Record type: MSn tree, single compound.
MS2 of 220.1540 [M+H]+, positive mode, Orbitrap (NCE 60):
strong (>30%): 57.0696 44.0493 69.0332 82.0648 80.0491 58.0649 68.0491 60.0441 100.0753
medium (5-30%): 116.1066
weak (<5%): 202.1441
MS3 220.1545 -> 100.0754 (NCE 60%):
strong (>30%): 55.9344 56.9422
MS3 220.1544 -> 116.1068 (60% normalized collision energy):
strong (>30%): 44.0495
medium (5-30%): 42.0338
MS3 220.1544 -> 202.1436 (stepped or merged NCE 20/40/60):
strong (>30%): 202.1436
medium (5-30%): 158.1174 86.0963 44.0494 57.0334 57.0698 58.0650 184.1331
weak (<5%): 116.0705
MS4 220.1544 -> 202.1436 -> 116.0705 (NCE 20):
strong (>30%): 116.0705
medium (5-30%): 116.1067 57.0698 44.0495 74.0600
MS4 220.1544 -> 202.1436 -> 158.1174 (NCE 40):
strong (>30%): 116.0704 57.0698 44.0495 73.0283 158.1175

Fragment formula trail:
C10H22NO4+ -(C5H12O3)-> C5H10NO+
C10H22NO4+ -(C4H8O3)-> C6H14NO+
C10H22NO4+ -(H2O)-> C10H20NO3+ -(C5H10O)-> C5H10NO2+
C10H22NO4+ -(H2O)-> C10H20NO3+ -(C2H4O)-> C8H16NO2+
1. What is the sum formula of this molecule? C10H21NO4
2. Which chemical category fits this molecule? Organoheterocyclic compounds > Piperidines
3. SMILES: CCCCN1CC(O)C(O)C(O)C1CO
4. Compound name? Miglustat
